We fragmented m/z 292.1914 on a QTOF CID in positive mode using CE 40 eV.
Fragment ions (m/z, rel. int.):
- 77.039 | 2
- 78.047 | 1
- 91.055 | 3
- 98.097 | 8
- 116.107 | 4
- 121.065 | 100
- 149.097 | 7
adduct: [M+H]+
formula: C17H25NO3
smiles: O(C)c1ccc(CC(C)C(=O)N2CCC(O)CC2C)cc1
